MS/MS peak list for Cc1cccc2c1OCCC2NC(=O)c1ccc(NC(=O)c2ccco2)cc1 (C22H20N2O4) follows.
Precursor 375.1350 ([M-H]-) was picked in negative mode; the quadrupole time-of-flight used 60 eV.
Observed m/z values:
67.020 5
92.051 5
106.045 2
107.051 74
118.030 14
132.046 100
134.061 46
277.061 9
278.070 6
279.078 17
Ion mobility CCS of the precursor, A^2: 206.7
